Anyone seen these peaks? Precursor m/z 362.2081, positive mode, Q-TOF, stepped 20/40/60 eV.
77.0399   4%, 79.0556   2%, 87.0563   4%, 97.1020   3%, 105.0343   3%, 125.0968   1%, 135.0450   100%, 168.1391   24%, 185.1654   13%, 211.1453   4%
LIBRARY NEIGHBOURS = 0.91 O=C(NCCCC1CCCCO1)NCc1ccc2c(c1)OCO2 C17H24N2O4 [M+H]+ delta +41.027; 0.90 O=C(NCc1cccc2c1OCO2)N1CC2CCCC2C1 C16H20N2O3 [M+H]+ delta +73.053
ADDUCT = [M+H]+
FORMULA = C19H27N3O4
PRECURSOR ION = C19H28N3O4+
SMILES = O=C(CC1CCCCC1)NCCNC(=O)NCc1ccc2c(c1)OCO2
NAME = N-[2-({[(1,3-dioxaindan-5-yl)methyl]carbamoyl}amino)ethyl]-2-cyclohexylacetamide
